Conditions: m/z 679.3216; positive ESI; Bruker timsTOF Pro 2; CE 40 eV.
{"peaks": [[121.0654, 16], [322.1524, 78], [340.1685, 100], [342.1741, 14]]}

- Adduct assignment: [2M+H]+
- MolecularFormula: C19H21N3O3
- Elucidated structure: O=C(CC1=CCCCC1)NCc1cccc(-n2ccc(C(=O)O)n2)c1
- Any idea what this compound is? 1-(3-{[2-(cyclohex-1-en-1-yl)acetamido]methyl}phenyl)-1H-pyrazole-3-carboxylic acid
